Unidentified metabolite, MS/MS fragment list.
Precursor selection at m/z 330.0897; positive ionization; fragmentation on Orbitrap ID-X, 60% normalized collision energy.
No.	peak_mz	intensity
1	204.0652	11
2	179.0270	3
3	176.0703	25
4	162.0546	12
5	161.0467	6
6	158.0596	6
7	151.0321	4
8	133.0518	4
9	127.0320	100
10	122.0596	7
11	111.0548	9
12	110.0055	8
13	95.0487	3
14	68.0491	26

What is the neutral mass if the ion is [M+H]+? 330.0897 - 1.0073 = 329.0824 Da.
Mass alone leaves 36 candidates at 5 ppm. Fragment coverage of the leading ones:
C10H16N7O2PS +0.1 ppm, 100%
C11H16ClN7OS -0.4 ppm, 100%
C9H12FN9O2S +1.7 ppm, 100%
C16H15N3O3S -3.0 ppm, 100%
Rather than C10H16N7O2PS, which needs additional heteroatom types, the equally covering C16H15N3O3S is selected (-3.0 ppm, RDBE 11).
Product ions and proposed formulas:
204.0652 C11H10NO3+, loss of C5H6N2S
176.0703 C10H10NO2+, loss of C6H6N2OS
162.0546 C9H8NO2+, loss of C7H8N2OS
127.0320 C5H7N2S+, loss of C11H9NO3
110.0055 C5H4NS+, loss of C11H12N2O3
Interpreted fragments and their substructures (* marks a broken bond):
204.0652 *C1CC(=O)N(c2ccc(OC)cc2)C1=O
162.0546 *CC(=O)N(*)c1ccc(OC)cc1
127.0320 *Sc1nccc(C)n1
The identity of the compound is COc1ccc(N2C(=O)CC(Sc3nccc(C)n3)C2=O)cc1, formula C16H15N3O3S.
